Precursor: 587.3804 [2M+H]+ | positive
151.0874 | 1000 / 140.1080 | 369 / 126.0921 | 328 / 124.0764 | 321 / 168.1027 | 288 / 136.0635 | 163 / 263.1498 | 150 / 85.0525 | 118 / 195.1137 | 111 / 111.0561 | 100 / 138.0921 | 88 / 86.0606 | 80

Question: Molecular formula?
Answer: C14H23N5O2
Question: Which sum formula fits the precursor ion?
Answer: C28H47N10O4+
Question: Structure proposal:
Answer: CNC(C)c1cn(CC(=O)N2CCOCC2C2CC2)nn1
Question: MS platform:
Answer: Bruker timsTOF Pro 2
Question: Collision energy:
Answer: 60 eV
Question: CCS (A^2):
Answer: 235.9
